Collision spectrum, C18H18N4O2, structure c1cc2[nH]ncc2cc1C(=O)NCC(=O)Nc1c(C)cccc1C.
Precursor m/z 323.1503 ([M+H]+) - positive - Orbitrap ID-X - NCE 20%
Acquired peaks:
122.096 | 4; 145.040 | 100; 174.066 | 8; 202.061 | 61
